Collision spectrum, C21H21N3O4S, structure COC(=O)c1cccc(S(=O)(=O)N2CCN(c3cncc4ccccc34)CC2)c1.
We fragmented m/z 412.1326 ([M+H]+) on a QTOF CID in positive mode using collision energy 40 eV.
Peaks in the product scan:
ms2 = [(171.092,100,"C11H11N2+"),(412.134,19,"C21H22N3O4S+"),(213.127,10),(157.076,8,"C10H9N2+"),(212.119,5,"C13H14N3+"),(210.103,4,"C13H12N3+"),(156.073,4),(135.045,3,"C8H7O2+")]
Collision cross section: 191.2
